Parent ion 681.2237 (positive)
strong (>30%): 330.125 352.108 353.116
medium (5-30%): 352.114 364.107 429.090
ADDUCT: [2M+Na]+
FORMULA: C17H16FN3O3
INSTRUMENT: Bruker timsTOF Pro 2
COLLISION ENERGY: 20 eV
CCS: 239.4
